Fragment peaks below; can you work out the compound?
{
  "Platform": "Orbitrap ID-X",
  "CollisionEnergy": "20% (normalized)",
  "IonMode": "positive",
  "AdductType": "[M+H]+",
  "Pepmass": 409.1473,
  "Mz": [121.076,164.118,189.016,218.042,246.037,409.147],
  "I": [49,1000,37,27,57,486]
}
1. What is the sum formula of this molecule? C19H19F3N4O3
2. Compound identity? N-{2-OXO-2-[4-(PYRIDIN-2-YL)PIPERAZIN-1-YL]ETHYL}-4-(TRIFLUOROMETHOXY)BENZAMIDE
3. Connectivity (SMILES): O=C(NCC(=O)N1CCN(c2ccccn2)CC1)c1ccc(OC(F)(F)F)cc1
